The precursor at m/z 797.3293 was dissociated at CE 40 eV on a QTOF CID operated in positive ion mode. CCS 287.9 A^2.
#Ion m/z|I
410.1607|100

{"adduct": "[2M+Na]+", "formula": "C19H22FN5O3"}
